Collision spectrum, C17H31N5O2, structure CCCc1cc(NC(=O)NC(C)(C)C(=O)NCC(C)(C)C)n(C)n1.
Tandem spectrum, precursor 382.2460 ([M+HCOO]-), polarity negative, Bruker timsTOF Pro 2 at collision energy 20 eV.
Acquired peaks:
138.1040; 10 / 171.1514; 22 / 197.1291; 86 / 336.2406; 100
Collision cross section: 197.1
